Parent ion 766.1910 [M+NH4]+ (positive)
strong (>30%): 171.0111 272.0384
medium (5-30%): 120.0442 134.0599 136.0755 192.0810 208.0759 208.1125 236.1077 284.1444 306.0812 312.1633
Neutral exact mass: 748.1583. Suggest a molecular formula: C37H36N2O9S3. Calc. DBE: 21. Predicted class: Benzenoids > Benzene and substituted derivatives > Phenylmethylamines. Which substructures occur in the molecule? aniline nitrogen, sulfonic acid, benzene ring. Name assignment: Brillant blue. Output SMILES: CCN(Cc1cccc(S(=O)(=O)[O-])c1)c1ccc(C(=C2C=CC(=[N+](CC)Cc3cccc(S(=O)(=O)O)c3)C=C2)c2ccccc2S(=O)(=O)O)cc1. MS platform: Orbitrap ID-X. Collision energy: NCE 15/20/60 merged.
